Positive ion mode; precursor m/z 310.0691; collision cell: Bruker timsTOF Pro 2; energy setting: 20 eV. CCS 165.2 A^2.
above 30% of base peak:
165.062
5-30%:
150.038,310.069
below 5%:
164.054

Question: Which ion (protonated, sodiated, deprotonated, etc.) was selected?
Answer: [M+H]+
Question: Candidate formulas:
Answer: C11H16ClNO7 (+1.0 ppm), C21H11NS (+2.0 ppm), C7H17F2N3O4S2 (-3.3 ppm), C13H15N3O2S2 (+4.1 ppm), C12H17ClFNO3S (+5.3 ppm); 70 CHNOPSFCl formulas within 10 ppm
Question: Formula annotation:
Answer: C13H15N3O2S2
Question: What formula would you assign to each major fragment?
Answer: 165.062 C9H11NS+; 150.038 C8H8NS+
Question: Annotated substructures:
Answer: aniline nitrogen; sulfonamide; thioether; benzene ring; imidazole
Question: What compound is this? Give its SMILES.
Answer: [nH]1c(S(=O)(=O)N2c3ccccc3SCC2C)cnc1C
